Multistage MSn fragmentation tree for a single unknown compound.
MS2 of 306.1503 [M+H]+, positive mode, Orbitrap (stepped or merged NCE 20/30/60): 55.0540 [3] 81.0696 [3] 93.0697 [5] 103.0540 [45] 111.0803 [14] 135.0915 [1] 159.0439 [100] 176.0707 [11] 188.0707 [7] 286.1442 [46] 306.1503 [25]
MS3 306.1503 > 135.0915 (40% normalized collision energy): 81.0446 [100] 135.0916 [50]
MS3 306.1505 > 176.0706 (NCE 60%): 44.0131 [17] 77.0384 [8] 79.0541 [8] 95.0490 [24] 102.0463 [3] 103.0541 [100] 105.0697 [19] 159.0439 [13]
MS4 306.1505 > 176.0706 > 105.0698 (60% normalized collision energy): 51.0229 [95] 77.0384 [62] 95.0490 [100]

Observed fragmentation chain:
C17H21FNO3+ -(C7H11FO)-> C10H10NO2+ -(C2HNO2)-> C8H9+
Question: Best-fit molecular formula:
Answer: C17H20FNO3
Question: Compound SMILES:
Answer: Cc1cccc2oc(C(=O)NCC3(CF)CCOCC3)cc12
